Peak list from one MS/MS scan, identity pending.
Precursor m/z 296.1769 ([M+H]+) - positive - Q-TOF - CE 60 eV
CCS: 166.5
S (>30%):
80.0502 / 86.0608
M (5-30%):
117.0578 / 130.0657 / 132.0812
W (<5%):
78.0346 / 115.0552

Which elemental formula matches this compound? C18H21N3O
Substructures: tertiary amine, benzene ring, indole, morpholine
SMILES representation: c1ccc2c(CC3COCCN3Cc3cc[nH]c3)c[nH]c2c1
